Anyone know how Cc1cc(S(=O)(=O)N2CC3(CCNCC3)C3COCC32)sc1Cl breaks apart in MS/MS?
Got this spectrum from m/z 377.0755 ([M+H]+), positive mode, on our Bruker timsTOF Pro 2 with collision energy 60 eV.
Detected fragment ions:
moderate (5-30%) | 77.039 [C6H5+],80.050 [C5H6N+],82.066 [C5H8N+],87.001,91.055 [C7H7+],93.058 [C6H7N+],95.073 [C6H9N+],96.082 [C6H10N+],106.066 [C7H8N+],110.097 [C7H12N+],120.081 [C8H10N+],122.097 [C8H12N+],124.076 [C7H10NO+],130.972 [C5H4ClS+],194.934 [C5H4ClO2S2+]
major (above 30% of base peak) | 94.066 [C6H8N+],108.081 [C7H10N+],118.972 [C4H4ClS+],146.967,151.123 [C9H15N2+]
CCS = 192.6
